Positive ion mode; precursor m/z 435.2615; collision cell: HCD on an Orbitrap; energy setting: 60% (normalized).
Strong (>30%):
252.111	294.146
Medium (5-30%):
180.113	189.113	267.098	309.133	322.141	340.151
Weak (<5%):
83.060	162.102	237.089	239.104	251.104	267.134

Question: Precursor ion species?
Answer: [M+H]+
Question: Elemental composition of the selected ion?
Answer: C23H31N8O+
Question: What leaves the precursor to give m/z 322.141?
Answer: C7H15N
Question: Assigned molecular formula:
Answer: C23H30N8O
Question: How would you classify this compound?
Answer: Diazinanes / Piperazines
Question: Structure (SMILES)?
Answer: CN(C)C(=O)c1cc2cnc(Nc3ccc(N4CCNCC4)cn3)nc2n1C1CCCC1
Question: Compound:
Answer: Ribociclib
